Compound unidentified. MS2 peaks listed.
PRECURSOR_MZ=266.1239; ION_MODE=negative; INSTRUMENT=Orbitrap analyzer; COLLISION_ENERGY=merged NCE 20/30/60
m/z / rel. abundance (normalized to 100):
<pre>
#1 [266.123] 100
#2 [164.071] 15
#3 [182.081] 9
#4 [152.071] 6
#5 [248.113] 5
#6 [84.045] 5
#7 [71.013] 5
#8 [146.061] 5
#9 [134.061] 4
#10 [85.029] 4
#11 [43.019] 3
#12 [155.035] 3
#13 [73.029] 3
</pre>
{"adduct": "[M-H]-", "formula": "C10H21NO7", "smiles": "OCC(CO)NC1CC(O)(CO)C(O)C(O)C1O", "name": "voglibose"}
